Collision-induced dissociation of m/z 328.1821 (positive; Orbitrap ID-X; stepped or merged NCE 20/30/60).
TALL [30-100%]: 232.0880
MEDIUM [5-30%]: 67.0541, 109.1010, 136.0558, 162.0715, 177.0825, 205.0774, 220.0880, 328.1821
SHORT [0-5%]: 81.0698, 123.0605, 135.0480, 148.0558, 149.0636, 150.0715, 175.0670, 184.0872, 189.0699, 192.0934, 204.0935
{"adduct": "[M+H]+", "neutral_mass": "327.1747", "precursor_ion": "C19H23FN3O+", "fragments": "232.0880 C12H11FN3O+, 220.0880 C11H11FN3O+, 205.0774 C11H10FN2O+, 177.0825 C10H10FN2+, 67.0541 C5H7+", "formula": "C19H22FN3O", "groups": "aniline nitrogen, benzene ring, aryl fluoride", "smiles": "Cc1ccc(-n2ccnc(NCCC3=CCCCC3)c2=O)cc1F"}
